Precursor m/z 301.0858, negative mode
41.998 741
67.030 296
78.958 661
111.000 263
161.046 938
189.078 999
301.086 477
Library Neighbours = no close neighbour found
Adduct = [M-H]-
Neutral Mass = 302.0934
Formula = C15H15ClN4O
Name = 3-CHLORO-N-[2-(PYRROLIDIN-1-YL)PYRIMIDIN-5-YL]BENZAMIDE
Smiles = O=C(Nc1cnc(N2CCCC2)nc1)c1cccc(Cl)c1
Instrument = Orbitrap ID-X
Collision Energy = 60% (normalized)
